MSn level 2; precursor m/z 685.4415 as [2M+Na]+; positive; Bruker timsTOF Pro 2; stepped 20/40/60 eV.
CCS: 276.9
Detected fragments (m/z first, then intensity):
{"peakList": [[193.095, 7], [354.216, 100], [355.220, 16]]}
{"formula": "C19H29N3O2", "fragments": "193.095 C8H14N2NaO2+", "smiles": "CCC(C)NC(=O)C(C)NC(=O)N1CC(c2ccccc2)CC1C"}
